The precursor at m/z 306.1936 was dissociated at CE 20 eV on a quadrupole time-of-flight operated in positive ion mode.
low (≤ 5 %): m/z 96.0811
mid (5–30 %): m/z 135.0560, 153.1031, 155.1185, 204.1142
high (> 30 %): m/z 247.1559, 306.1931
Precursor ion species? [M+H]+. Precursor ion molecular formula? C15H24N5O2+. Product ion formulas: 247.1559 C13H19N4O+; 204.1142 C11H14N3O+; 153.1031 C8H13N2O+. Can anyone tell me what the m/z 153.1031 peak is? C8H13N2O+. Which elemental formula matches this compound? C15H23N5O2. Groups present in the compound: amide, tertiary amine, piperidine, pyrimidine. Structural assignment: CNC(=O)CN1CCC(NC(=O)c2cnc(C)nc2C)CC1.
